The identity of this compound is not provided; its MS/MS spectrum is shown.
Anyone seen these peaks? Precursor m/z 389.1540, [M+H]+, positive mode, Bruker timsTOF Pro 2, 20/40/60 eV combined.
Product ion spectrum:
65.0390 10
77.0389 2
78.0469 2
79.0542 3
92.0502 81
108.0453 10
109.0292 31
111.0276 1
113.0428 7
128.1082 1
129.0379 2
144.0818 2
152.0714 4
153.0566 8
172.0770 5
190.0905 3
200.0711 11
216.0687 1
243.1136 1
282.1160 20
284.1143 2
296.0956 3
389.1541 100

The [M+H]+ assignment implies a neutral mass of 389.1540 - 1.0073 = 388.1467 Da.
Formula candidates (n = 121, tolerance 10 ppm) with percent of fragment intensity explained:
C19H22FN4O2P +0.7 ppm, 95%
C13H24N8O2S2 +0.9 ppm, 94%
C18H18F2N6O2 +2.0 ppm, 100%
C11H26FN6O4PS +2.4 ppm, 99%
C20H24N2O4S +2.7 ppm, 100%
Tied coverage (C20H24N2O4S / C18H18F2N6O2). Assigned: C20H24N2O4S | +2.7 ppm | RDBE 10
Candidate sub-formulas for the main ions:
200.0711 C12H10NO2+, loss of C8H15NO2S
109.0292 C6H5O2+, loss of C14H20N2O2S
108.0453 C6H6NO+, loss of C14H19NO3S
92.0502 C6H6N+, loss of C14H19NO4S
65.0390 C5H5+, loss of C15H20N2O4S
Interpreted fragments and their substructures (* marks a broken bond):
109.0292 *C(=O)c1cocc1C
Everything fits Cc1cocc1C(=O)N1CCOC2(CCS(=O)(=Nc3ccccc3)CC2)C1, a C20H24N2O4S molecule.
A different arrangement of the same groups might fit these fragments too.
